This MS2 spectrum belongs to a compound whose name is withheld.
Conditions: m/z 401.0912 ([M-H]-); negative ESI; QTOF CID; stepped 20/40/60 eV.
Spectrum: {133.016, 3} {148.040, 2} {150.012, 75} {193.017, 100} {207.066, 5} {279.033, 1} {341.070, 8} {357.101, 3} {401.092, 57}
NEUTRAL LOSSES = CO2 (carbon dioxide) to 357.101; C2H4O2 (acetic acid) to 341.070
FORMULA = C20H19ClN2O5
SMILES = COc1ccc(C(CC(=O)O)NC(=O)c2[nH]c3ccccc3c2Cl)cc1OC
NAME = 3-[(3-chloro-1H-indol-2-yl)formamido]-3-(3,4-dimethoxyphenyl)propanoic acid
